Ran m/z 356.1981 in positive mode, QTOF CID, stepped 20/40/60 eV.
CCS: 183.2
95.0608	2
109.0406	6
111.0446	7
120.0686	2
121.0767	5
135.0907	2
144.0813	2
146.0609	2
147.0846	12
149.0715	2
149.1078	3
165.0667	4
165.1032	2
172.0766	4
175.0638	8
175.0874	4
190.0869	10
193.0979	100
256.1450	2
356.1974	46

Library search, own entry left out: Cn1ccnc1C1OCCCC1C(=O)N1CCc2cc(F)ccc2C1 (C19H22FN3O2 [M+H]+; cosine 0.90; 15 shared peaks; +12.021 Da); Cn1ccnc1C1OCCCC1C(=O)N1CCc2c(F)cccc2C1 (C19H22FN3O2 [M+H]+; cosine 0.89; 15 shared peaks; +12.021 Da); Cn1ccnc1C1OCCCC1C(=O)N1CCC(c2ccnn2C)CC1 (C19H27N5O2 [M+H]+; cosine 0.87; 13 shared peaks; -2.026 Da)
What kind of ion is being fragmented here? [M+H]+
Monoisotopic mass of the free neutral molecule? 355.1896
Which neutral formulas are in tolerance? C18H30NO4P (-1.2 ppm), C20H25N3O3 (+3.5 ppm), C15H31FNO5P (-4.4 ppm), C10H23F2N9O3 (+4.6 ppm), C17H27ClFN5 (-8.7 ppm); 42 CHNOPSFCl formulas within 10 ppm
Suggest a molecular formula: C20H25N3O3
Which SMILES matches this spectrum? COc1cccc2c1CCN(C(=O)C1CCCOC1c1nccn1C)C2
